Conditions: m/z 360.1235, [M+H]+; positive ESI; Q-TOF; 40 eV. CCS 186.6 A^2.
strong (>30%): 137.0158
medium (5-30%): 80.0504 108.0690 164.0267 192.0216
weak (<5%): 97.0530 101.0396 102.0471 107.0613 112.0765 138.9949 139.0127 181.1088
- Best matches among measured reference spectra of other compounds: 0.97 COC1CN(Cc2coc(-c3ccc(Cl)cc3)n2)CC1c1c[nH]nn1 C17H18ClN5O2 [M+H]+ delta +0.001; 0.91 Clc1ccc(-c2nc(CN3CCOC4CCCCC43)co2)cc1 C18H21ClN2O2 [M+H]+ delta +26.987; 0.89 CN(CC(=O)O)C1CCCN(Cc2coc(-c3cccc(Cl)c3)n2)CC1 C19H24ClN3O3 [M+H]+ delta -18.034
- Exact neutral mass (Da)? 359.1149
- Formula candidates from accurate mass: C20H19F2NOS (+1.9 ppm), C17H18ClN5O2 (+3.7 ppm), C16H19F2NO6 (-5.1 ppm), C18H13N7O2 (+8.8 ppm); 87 CHNOPSFCl formulas within 10 ppm
- Molecular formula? C17H18ClN5O2
- Fragmentation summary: 192.0216 C10H7ClNO+, 164.0267 C9H7ClN+, 108.0690 C6H8N2+, 80.0504 C5H6N+
- Can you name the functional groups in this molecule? methoxy; tertiary amine; benzene ring; pyrrolidine; aryl chloride
- Structure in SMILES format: COC1CN(Cc2coc(-c3cccc(Cl)c3)n2)CC1c1c[nH]nn1
- Name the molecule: 4-[(3S,4S)-1-{[2-(3-chlorophenyl)-1,3-oxazol-4-yl]methyl}-4-methoxypyrrolidin-3-yl]-1H-1,2,3-triazole
